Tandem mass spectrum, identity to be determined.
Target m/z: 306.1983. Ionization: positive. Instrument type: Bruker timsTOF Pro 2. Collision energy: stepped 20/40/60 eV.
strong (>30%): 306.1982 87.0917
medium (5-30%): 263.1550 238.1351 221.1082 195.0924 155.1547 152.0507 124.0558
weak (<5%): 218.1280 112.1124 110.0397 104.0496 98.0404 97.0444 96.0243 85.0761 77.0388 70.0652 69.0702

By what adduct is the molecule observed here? [M+H]+. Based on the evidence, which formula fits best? C17H24FN3O. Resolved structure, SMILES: O=C(CCc1cncc(F)c1)N1CCN(C2CCCC2)CC1.
